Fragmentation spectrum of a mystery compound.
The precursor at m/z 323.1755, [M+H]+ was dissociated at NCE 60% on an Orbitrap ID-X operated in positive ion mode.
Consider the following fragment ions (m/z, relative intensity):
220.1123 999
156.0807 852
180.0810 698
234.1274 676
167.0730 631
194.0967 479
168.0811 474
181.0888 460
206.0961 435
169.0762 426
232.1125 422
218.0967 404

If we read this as [M+H]+, the neutral should be 323.1755 - 1.0073 = 322.1682 Da.
14 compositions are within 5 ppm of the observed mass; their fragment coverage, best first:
C20H22N2O2 +0.3 ppm, 100%
C10H20F2N8O2 +1.5 ppm, 84%
C11H24FN6O2P 0.0 ppm, 79%
C12H26N4O4S +2.3 ppm, 66%
C12H23F5N2O2 +0.8 ppm, 42%
Selected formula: C20H22N2O2 (error +0.3 ppm, RDBE 11).
Can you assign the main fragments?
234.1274 C17H16N+, loss of C3H7NO2
220.1123 C16H14N+, loss of C4H9NO2
206.0961 C15H12N+, loss of C5H11NO2
194.0967 C14H12N+, loss of C6H11NO2
181.0888 C13H11N+, loss of C7H12NO2
180.0810 C13H10N+, loss of C7H13NO2
168.0811 C12H10N+, loss of C8H13NO2
167.0730 C12H9N+, loss of C8H14NO2
156.0807 C11H10N+, loss of C9H13NO2
Biosynthetic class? Alkaloids / Tryptophan alkaloids / Corynanthe type
Organism(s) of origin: Vinca minor, Rhazya stricta and others
Verdict: Strictamine, formula C20H22N2O2, SMILES CC=C1CN2CCC34C(=Nc5ccccc53)C2CC1C4C(=O)OC.
